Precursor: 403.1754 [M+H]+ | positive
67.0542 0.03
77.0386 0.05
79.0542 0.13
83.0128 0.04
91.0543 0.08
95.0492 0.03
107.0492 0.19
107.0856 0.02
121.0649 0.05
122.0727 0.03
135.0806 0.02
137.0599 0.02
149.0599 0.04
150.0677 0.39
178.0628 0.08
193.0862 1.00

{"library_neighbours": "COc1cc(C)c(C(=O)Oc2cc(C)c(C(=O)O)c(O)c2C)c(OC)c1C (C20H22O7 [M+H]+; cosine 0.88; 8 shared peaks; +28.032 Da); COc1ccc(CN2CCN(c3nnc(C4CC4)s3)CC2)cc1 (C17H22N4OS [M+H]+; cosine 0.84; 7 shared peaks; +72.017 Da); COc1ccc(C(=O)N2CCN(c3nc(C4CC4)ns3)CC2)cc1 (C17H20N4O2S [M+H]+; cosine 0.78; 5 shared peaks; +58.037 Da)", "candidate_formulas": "C22H26O7 (+0.7 ppm), C19H26F3N2O2P (-0.7 ppm), C14H32FN4O2PS2 (-1.8 ppm), C15H32ClFN4OS2 (-2.2 ppm); 63 CHNOPSFCl formulas within 5 ppm", "formula": "C22H26O7", "precursor_ion": "C22H27O7+", "fragments": "193.0862 C11H13O3+, 178.0628 C10H10O3+, 150.0677 C9H10O2+, 121.0649 C8H9O+, 77.0386 C6H5+", "class": "Depsides and depsidones", "smiles": "c1(OC)c(C)c(OC(=O)c2c(C)c(C)c(O)c(C)c2OC)c(C)c(C)c1C(=O)O", "name": "4-(4-hydroxy-2-methoxy-3,5,6-trimethylbenzoyl)oxy-2-methoxy-3,5,6-trimethylbenzoic acid", "instrument": "Orbitrap ID-X, MSn scans merged into one pseudo-MS2", "collision_energy": "stepped or merged NCE 15/20/40/60"}
